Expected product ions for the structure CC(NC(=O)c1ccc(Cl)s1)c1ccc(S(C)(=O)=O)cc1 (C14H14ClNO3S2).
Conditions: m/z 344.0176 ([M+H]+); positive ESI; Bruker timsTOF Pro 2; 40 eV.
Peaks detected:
(77.0385 0.06) | (91.0540 0.07) | (93.0701 0.11) | (103.0542 0.10) | (104.0621 0.08) | (118.9720 0.08) | (121.0651 1.00) | (144.9511 0.42) | (161.9778 0.12) | (183.0474 0.10)
